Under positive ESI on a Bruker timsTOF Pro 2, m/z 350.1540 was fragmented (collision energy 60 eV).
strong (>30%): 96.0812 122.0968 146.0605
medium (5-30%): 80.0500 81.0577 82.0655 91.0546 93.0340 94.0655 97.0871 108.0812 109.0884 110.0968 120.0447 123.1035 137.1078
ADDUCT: [M+H]+
NEUTRAL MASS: 349.1460
FORMULA: C17H23N3O3S
RDBE: 8
SMILES: CN1CCC2CCN(S(=O)(=O)CCc3noc4ccccc34)C2C1
